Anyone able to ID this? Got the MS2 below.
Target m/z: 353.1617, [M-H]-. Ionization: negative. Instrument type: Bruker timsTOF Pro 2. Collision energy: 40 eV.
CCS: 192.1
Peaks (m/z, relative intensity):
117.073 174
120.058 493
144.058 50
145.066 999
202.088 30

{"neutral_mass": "354.1692", "precursor_ion": "C19H21N4O3-", "fragments": "202.088 C12H12NO2-; 145.066 C10H9O-; 120.058 C6H6N3-; 117.073 C9H9-", "formula": "C19H22N4O3", "rdbe": "11", "groups": "amide, benzene ring, furan", "smiles": "Cc1c(C(=O)N(C)CC2OCCC2c2ncn[nH]2)oc2c(C)cccc12", "name": "N,3,7-trimethyl-N-{[(2S,3S)-3-(1H-1,2,4-triazol-5-yl)oxolan-2-yl]methyl}-1-benzofuran-2-carboxamide"}
